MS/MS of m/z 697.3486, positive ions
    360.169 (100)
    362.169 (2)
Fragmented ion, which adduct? [2M+Na]+
Neutral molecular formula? C20H23N3O2
SMILES: CC(NC(=O)CCN1CCCC1=O)c1ccc(-c2cccnc2)cc1
Which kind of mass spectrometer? Bruker timsTOF Pro 2
Collision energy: 60 eV
CCS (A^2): 258.4
